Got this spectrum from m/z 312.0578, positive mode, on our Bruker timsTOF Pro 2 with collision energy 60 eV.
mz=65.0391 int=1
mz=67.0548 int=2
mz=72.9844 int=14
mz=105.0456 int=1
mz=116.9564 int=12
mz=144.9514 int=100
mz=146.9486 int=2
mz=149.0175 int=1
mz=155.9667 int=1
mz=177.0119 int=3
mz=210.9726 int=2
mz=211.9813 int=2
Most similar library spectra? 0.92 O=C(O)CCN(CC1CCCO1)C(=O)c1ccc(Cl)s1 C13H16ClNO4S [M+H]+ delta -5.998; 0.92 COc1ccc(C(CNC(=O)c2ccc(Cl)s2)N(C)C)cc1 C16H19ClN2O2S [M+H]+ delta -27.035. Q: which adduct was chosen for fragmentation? [M+H]+. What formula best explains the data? C13H14ClN3O2S. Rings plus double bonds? 8. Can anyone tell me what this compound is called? 5-chloro-N-{1-[(oxolan-2-yl)methyl]-1H-pyrazol-4-yl}thiophene-2-carboxamide. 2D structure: O=C(Nc1cnn(CC2CCCO2)c1)c1ccc(Cl)s1.
